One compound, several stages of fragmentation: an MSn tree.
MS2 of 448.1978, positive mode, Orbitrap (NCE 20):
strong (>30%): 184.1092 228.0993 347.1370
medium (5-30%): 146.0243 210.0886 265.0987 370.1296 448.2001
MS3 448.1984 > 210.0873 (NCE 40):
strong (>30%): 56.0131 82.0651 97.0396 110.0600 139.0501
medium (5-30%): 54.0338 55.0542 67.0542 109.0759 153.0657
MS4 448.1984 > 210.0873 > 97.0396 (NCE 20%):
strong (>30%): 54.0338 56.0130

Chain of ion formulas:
C24H26N5O4+ -(C15H14N2O)-> C9H12N3O3+ -(C5H7NO2)-> C4H5N2O+
What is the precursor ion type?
[M+H]+
What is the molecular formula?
C24H25N5O4
Connectivity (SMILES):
CN1C(=O)NC2(CCN(C(=O)Nc3cccc(C(=O)N4CCc5ccccc54)c3)CC2)C1=O
